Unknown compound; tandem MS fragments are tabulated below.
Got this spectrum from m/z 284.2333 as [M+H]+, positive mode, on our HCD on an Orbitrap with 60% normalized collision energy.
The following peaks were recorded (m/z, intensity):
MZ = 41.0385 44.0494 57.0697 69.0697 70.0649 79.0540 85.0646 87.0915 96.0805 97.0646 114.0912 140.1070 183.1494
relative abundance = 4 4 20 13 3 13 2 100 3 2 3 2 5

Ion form [M+H]+; neutral M computed as 284.2333 - 1.0073 = 283.2260.
Formula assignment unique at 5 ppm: C15H29N3O2 (err +0.2 ppm, RDBE 3).
Sub-formulas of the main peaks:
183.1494 C10H19N2O+, loss of C5H11NO
87.0915 C4H11N2+, loss of C11H19NO2
79.0540 C6H7+, loss of C9H23N3O2
69.0697 C5H9+, loss of C10H21N3O2
57.0697 C4H9+, loss of C11H21N3O2; butyl cation
Annotated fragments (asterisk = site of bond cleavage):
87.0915 *N1CCN(*)CC1
69.0697 *CCCCC*
57.0697 *CC(C)C
With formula C15H29N3O2, the structure that explains the spectrum is CC(C)CC(=O)N1CCN(C(=O)CCCCCN)CC1.
